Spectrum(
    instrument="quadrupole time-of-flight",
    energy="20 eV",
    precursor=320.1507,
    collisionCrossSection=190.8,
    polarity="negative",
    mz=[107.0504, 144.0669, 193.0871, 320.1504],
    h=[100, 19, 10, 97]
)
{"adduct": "[M-H]-", "candidate_formulas": "C17H23NO5 (+1.1 ppm), C12H24ClN5O3 (+3.8 ppm), C10H21ClFN9 (-4.0 ppm), C13H19N7O3 (+9.5 ppm); 27 CHNOPSFCl formulas within 10 ppm", "formula": "C17H23NO5", "smiles": "C(COc1ccccc1C)CC(=O)N1CCOC(CC(=O)O)C1", "name": "2-{4-[4-(2-methylphenoxy)butanoyl]morpholin-2-yl}acetic acid"}
